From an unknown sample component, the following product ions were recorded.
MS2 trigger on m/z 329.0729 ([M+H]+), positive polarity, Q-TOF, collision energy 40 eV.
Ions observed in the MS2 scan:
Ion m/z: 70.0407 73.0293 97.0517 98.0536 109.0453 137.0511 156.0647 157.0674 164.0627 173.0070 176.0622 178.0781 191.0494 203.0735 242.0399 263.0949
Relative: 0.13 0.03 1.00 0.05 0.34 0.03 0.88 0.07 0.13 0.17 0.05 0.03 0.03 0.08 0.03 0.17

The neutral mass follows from [M+H]+ as 329.0729 - 1.0073 = 328.0656 Da.
Candidate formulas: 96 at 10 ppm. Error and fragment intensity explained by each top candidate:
C9H14F2N4O5S +1.0 ppm, 98%
C10H10F2N8OS -3.1 ppm, 99%
C12H13FN4O4S +4.5 ppm, 100%
m/z 73.0293 fits C12H13FN4O4S (as C3H5O2+) and rules out C10H10F2N8OS.
Taking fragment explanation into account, C12H13FN4O4S ranks highest (+4.5 ppm; RDBE 8).
Interpretation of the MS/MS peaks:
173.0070 C7H6FO2S+, loss of C5H8N4O2
109.0453 C7H6F+, loss of C5H8N4O4S; fluorobenzyl
70.0407 C2H4N3+, loss of C10H10FNO4S
Product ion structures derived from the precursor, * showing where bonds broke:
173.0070 *S(=O)(=O)c1cc(C)cc(F)c1
109.0453 *c1cc(C)cc(F)c1
70.0407 *c1ncn(*)n1
So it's COC(=O)Cn1cnc(NS(=O)(=O)c2cc(C)cc(F)c2)n1, which fits C12H13FN4O4S.
